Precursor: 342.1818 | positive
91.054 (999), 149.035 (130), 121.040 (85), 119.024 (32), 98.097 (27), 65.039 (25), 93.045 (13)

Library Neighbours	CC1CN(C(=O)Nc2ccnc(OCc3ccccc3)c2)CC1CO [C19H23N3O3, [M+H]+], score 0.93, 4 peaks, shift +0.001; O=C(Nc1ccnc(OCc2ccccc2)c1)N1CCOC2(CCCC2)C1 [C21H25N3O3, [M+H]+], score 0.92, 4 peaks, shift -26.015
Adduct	[M+H]+
Candidate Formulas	C19H23N3O3 (+1.7 ppm), C9H21F6N7 (-5.1 ppm), C14H32ClN3S2 (+5.6 ppm), C14H29FNO5P (-6.5 ppm); 40 CHNOPSFCl formulas within 10 ppm
Formula	C19H23N3O3
Fragments	149.035 C7H5N2O2+; 121.040 C6H5N2O+; 119.024 C6H3N2O+; 91.054 C7H7+
Smiles	CC(O)C1CCN(C(=O)Nc2ccnc(OCc3ccccc3)c2)C1
Instrument	Bruker timsTOF Pro 2
Collision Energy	60 eV
Ccs	189.7
